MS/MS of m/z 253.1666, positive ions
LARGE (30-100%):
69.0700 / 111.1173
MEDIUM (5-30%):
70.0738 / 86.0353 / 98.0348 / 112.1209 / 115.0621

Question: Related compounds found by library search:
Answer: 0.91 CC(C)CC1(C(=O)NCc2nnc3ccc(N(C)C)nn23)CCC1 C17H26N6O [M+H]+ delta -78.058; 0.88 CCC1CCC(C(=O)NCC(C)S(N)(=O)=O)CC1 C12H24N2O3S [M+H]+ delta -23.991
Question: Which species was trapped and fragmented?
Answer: [M+H]+
Question: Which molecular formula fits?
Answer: C12H20N4O2
Question: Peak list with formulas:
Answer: 115.0621 C3H7N4O+, 111.1173 C8H15+, 98.0348 C3H4N3O+, 86.0353 C2H4N3O+, 69.0700 C5H9+
Question: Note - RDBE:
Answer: 5
Question: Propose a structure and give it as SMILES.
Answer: CC1(C(=O)NCc2nnc(N)o2)CCCCCC1
Question: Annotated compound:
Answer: N-[(5-amino-1,3,4-oxadiazol-2-yl)methyl]-1-methylcycloheptane-1-carboxamide
Question: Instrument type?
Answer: Bruker timsTOF Pro 2
Question: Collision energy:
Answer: 40 eV
Question: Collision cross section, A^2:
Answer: 162.0
